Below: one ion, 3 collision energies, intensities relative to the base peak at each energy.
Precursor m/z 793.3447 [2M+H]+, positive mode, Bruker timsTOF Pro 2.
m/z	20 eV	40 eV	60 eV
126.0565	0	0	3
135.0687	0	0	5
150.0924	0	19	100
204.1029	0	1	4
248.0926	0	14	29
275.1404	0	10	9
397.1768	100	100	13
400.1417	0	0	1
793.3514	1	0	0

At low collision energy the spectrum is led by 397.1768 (C22H25N2O5+); at high energy, 150.0924 (C9H12NO+) takes over.
Give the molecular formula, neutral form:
C22H24N2O5
What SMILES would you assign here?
COc1ccc(C)cc1N1CC(C(=O)N2CCOc3cc(O)ccc3C2)CC1=O
